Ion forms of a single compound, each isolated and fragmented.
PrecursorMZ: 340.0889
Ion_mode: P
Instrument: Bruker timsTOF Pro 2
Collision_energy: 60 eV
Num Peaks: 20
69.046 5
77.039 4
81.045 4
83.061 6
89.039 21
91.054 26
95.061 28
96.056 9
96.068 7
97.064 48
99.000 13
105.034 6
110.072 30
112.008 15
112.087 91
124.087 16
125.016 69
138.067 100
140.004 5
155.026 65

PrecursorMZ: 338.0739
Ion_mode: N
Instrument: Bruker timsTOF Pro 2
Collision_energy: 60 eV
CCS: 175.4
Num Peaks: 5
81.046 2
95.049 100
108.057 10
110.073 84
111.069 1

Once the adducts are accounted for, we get 339.0816 from 340.0889 as [M+H]+; 339.0812 from 338.0739 as [M-H]-.
Neutral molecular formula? C15H18ClN3O2S. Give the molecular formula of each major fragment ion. from the [M-H]- precursor, 110.073 C5H8N3-, 108.057 C5H6N3-. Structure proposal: COc1ccc(Cl)c(CSCC(=O)Nc2cc(C)nn2C)c1. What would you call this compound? 2-{[(2-chloro-5-methoxyphenyl)methyl]sulfanyl}-N-(1,3-dimethyl-1H-pyrazol-5-yl)acetamide.
